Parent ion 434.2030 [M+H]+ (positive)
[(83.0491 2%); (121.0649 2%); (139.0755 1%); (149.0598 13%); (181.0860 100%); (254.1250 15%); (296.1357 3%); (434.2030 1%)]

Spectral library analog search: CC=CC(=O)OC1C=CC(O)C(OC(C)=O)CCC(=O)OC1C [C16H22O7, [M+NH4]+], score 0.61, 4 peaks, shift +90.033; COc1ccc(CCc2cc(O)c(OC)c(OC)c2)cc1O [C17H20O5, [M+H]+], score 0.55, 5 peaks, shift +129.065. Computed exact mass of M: 433.1961. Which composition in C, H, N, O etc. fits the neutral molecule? C20H27N5O6. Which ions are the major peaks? 296.1357 C12H18N5O4+, 254.1250 C10H16N5O3+, 181.0860 C10H13O3+, 149.0598 C9H9O2+. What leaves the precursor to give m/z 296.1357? C8H10O2. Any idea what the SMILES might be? COCCn1c(NC(CO)c2ccc(OC)c(OC)c2)nc2c1c(=O)n(C)c(=O)n2C. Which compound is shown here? Sdz mks 492. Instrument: Orbitrap ID-X. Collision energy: 20% (normalized).
